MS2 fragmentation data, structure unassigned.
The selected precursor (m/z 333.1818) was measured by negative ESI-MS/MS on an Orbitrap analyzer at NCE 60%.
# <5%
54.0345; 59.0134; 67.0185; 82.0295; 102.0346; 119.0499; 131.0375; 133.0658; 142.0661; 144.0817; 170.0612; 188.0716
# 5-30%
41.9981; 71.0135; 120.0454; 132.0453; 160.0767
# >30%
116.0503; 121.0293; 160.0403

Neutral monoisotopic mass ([M-H]-): 333.1818 + 1.0073 = 334.1891 Da
5 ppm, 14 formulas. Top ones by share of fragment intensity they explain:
C18H26N2O4 -0.5 ppm, 100%
C12H27N6O3P +2.5 ppm, 40%
C11H23FN8O3 +4.1 ppm, 41%
C19H22N6 -4.5 ppm, 40%
Most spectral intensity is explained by C18H26N2O4; it sits at -0.5 ppm with RDBE 7.
With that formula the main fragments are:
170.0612 C11H8NO-, loss of C7H17NO3
160.0767 C10H10NO-, loss of C8H15NO3
160.0403 C9H6NO2-, loss of C9H19NO2
132.0453 C8H6NO-, loss of C10H19NO3
131.0375 C8H5NO-, loss of C10H20NO3
120.0454 C7H6NO-, loss of C11H19NO3
116.0503 C8H6N-, loss of C10H19NO4
71.0135 C3H3O2-, loss of C15H22N2O2
41.9981 CNO-, loss of C17H25NO3; cyanate
These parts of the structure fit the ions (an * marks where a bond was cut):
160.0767 *CCC(*)NC(=O)c1ccccc1
160.0403 *C(=O)C(*)NC(=O)c1ccccc1
132.0453 *C(*)NC(=O)c1ccccc1
131.0375 *C(*)NC(=O)c1ccccc1
Annotated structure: proglumide (C18H26N2O4), CCCN(CCC)C(=O)C(CCC(=O)O)NC(=O)c1ccccc1
Compound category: Amino acids, peptides, and analogues
